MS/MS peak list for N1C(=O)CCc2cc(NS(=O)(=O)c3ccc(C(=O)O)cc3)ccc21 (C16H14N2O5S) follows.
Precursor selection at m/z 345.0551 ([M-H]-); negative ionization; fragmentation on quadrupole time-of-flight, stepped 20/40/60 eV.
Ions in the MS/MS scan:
|| Ion m/z || relative abundance || ion ||
|| 345.056 || 999 || C16H13N2O5S- ||
|| 237.104 || 452 ||  ||
|| 281.093 || 108 ||  ||
|| 161.072 || 99 || C9H9N2O- ||
|| 235.088 || 96 ||  ||
|| 141.001 || 69 || C6H5O2S- ||
|| 160.064 || 61 || C9H8N2O- ||
|| 93.035 || 58 || C6H5O- ||
|| 209.071 || 28 ||  ||
Collision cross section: 181.0
